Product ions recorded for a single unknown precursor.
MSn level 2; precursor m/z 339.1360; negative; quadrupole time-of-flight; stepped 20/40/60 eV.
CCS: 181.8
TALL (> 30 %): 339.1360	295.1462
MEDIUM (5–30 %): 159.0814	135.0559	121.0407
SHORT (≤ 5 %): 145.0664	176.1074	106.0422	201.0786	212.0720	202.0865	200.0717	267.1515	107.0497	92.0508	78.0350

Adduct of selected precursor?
[M-H]-
Theoretical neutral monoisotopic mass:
340.1423
Elemental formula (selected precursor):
C19H19N2O4-
What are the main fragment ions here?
295.1462 C18H19N2O2-, 159.0814 C11H11O-, 135.0559 C7H7N2O-
Fragment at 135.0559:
C7H7N2O-
What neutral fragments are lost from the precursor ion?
CO2 (carbon dioxide) to 295.1462
Q: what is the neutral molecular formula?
C19H20N2O4
Note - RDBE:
11
Groups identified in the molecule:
carboxylic acid, amide, methoxy, benzene ring, pyridine, pyrrolidine
Top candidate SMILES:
C1CC(Cc2ccccc2OC)N(C(=O)c2cccc(C(=O)O)n2)C1
